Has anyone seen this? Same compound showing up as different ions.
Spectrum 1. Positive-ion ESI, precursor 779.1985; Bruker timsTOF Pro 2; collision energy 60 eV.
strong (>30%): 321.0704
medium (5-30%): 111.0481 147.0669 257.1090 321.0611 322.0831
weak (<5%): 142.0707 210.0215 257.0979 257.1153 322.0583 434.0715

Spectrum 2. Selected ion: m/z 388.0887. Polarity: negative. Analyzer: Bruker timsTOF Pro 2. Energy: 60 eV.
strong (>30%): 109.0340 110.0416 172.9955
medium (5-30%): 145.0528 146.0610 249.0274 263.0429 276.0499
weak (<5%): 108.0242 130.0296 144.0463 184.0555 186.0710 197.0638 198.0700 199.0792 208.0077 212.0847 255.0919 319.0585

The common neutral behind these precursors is 389.0956 from 779.1985 as [2M+H]+; 389.0960 from 388.0887 as [M-H]-.
formula: C17H16FN5O3S
fragments: from the [M-H]- precursor, 208.0077 C9H6NO3S-; 146.0610 C9H8NO-; 110.0416 C6H5FN-
name: 3-[(4-fluorophenyl)sulfamoyl]-N-[2-(1H-1,2,3-triazol-1-yl)ethyl]benzamide
smiles: O=C(NCCn1ccnn1)c1cccc(S(=O)(=O)Nc2ccc(F)cc2)c1
